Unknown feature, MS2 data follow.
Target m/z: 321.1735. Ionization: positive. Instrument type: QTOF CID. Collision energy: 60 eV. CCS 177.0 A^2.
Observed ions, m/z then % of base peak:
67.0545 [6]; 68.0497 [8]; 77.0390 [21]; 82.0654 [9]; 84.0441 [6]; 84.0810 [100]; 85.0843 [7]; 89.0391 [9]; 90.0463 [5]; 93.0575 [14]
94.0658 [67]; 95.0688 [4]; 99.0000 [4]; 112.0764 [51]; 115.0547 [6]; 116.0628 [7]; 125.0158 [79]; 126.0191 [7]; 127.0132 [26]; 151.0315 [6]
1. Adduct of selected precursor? [M+H]+
2. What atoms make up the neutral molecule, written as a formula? C18H25ClN2O
3. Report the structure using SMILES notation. O=C(NCC1(c2cccc(Cl)c2)CCCC1)C1CCNCC1
